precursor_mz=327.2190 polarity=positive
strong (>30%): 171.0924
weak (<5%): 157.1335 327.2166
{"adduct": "[M+H]+", "neutral_mass": "326.2107", "candidate_formulas": "C9H27FN10S (-2.3 ppm), C18H31ClN2O (-2.4 ppm), C11H28ClFN8 (+2.4 ppm), C19H26N4O (+3.3 ppm), C16H32F2O2S (+8.0 ppm); 19 CHNOPSFCl formulas within 10 ppm", "formula": "C19H26N4O", "rdbe": "9", "smiles": "Cc1ncc(CNCC2CN3CCCC3CO2)n1-c1ccccc1", "instrument": "Bruker timsTOF Pro 2", "collision_energy": "20 eV", "ccs": "184.1"}
